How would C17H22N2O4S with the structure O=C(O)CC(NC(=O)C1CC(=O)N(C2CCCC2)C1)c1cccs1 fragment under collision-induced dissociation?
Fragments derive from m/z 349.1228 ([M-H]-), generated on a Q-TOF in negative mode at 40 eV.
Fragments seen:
strong (over 30%):
98.0240 / 195.1137
medium (5 to 30%):
127.0503
weak (up to 5%):
109.0106
CCS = 186.9
